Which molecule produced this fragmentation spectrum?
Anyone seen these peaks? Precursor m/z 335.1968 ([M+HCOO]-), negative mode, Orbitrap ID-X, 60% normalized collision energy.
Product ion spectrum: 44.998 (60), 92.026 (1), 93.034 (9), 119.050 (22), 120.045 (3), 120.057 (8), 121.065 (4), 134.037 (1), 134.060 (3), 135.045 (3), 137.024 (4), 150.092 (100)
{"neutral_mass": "290.1994", "fragments": "150.092 C9H12NO-; 121.065 C8H9O-; 120.057 C8H8O-; 119.050 C8H7O-; 93.034 C6H5O-", "formula": "C17H26N2O2", "groups": "phenol, urea, benzene ring", "smiles": "CC(c1cccc(O)c1)N(C)C(=O)NC1CCCCCC1"}
